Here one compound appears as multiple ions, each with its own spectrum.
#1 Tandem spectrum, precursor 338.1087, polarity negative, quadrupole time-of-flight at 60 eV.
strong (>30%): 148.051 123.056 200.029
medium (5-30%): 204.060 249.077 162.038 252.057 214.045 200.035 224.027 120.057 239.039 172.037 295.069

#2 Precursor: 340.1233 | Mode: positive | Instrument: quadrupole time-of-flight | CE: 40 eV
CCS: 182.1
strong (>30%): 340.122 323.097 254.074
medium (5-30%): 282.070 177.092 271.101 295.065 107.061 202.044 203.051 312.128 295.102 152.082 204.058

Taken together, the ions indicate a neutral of 339.1160 from 338.1087 as [M-H]-; 339.1160 from 340.1233 as [M+H]+.
Question: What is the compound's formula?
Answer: C17H17N5OS
Question: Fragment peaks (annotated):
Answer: from the [M-H]- precursor, 148.051 C7H6N3O-, 123.056 C6H7N2O-, 120.057 C6H6N3-
Question: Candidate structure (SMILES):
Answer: Cc1nc(O)c2c(n1)CN(c1ncnc3sc4c(c13)CCCC4)C2
